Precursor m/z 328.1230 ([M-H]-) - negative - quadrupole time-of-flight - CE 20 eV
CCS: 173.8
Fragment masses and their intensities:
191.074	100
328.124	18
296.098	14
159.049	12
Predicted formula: C15H23NO5S
Annotated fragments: 296.098 C14H18NO4S-, 191.074 C8H15O3S-, 159.049 C7H11O2S-
Index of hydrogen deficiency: 5
Substructures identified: phenol, alcohol, methoxy, aniline nitrogen, sulfonamide, benzene ring
What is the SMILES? COC(CS(=O)(=O)Nc1c(O)cccc1CO)C1CCCC1
